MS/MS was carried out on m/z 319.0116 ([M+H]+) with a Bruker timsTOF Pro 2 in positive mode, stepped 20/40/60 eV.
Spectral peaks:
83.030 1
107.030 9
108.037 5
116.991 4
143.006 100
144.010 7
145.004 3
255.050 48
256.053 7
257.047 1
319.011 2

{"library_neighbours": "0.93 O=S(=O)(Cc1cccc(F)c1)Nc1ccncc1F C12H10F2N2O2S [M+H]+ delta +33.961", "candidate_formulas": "C12H9ClF2N2O2S (+0.6 ppm), C7H12ClF4O5P (-1.2 ppm), C9H8Cl2N6O3 (+2.6 ppm), C11H8ClFN2O6 (-3.7 ppm), C8H13F2N2O3PS2 (-9.4 ppm); 91 CHNOPSFCl formulas within 10 ppm", "formula": "C12H9ClF2N2O2S", "rdbe": "8", "smiles": "O=S(=O)(Cc1ccc(F)c(Cl)c1)Nc1ccncc1F"}
